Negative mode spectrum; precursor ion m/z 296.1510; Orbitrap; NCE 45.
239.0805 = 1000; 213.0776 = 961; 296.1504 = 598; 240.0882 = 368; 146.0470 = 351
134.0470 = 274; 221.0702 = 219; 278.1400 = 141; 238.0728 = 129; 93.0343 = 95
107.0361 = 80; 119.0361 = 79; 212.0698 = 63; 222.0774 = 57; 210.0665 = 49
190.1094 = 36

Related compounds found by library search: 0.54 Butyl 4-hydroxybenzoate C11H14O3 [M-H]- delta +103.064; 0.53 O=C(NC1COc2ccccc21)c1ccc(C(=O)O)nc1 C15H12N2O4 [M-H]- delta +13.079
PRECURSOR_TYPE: [M-H]-
Neutral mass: 297.1590
Which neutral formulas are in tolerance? C16H27NS2 (-0.7 ppm), C12H24FNO6 (-1.6 ppm), C16H19N5O (-2.3 ppm), C13H25F2NO2S (+2.9 ppm), C8H21ClFN9 (-3.3 ppm); 9 CHNOPSFCl formulas within 5 ppm
So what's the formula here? C16H19N5O
What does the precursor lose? C4H8 (butene) to 240.0882
double_bond_equivalents: 10
Deduced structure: CC(C)(C)n1nc(Cc2ccccc2O)c2c(N)ncnc21
Give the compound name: 2OH-BNPP1
